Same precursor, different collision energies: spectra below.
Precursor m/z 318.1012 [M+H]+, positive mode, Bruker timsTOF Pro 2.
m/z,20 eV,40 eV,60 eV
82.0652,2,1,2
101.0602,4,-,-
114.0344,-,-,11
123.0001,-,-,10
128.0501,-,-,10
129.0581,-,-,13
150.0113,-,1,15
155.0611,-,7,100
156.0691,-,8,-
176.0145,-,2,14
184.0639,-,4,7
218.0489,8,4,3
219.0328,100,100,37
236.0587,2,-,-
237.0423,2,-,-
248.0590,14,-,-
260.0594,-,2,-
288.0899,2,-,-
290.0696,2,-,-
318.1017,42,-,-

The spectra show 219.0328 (C11H8ClN2O+) as the strongest signal at low energy, with 155.0611 (C10H7N2+) taking its place at high energy.
{"formula": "C16H16ClN3O2", "smiles": "Cc1cc(C(=O)N2CCC23COC3)nn1-c1cccc(Cl)c1"}
